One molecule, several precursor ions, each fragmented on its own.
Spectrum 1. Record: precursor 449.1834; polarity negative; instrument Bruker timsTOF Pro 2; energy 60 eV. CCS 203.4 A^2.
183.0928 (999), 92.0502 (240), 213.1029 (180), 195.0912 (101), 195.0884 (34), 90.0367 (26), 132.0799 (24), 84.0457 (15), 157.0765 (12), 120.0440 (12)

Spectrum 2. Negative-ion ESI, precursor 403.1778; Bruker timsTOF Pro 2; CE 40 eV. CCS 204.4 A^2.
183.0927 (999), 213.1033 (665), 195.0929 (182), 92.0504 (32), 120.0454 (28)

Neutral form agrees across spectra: 404.1852 from 449.1834 as [M+HCOO]-, 404.1851 from 403.1778 as [M-H]-.
Chemical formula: C23H24N4O3
Which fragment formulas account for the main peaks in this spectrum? from the [M-H]- precursor, 213.1033 C13H13N2O-; 195.0929 C13H11N2-; 183.0927 C12H11N2-; 92.0504 C6H6N-
Propose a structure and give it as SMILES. CC(=O)Nc1ccc(CNC(=O)C2CCOC2c2cnn(-c3ccccc3)c2)cc1
